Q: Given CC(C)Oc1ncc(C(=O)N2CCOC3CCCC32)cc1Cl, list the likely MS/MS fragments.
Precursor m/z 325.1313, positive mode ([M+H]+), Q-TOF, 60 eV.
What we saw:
72.9841 71
99.9950 17
127.9904 79
128.1072 13
155.9853 100
